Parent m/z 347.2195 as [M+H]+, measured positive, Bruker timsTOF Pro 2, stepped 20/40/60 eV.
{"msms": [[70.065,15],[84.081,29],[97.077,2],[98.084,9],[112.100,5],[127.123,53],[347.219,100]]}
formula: C17H26N6O2
smiles: CCN1CCN(CC(=O)N2CCN(c3oc(C)nc3C#N)CC2)CC1
